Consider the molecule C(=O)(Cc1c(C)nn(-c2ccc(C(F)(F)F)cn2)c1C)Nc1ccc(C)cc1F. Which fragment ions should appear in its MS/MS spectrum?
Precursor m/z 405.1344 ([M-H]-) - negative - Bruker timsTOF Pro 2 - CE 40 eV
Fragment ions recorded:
HIGH at m/z 213.065.
MID at m/z 124.057 [C7H7FN-],132.045,132.048,198.039,198.042,211.048 [C10H6F3N2-],215.086,234.083 [C12H10F2N3-],239.064,239.071,344.102.
CCS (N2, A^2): 201.3
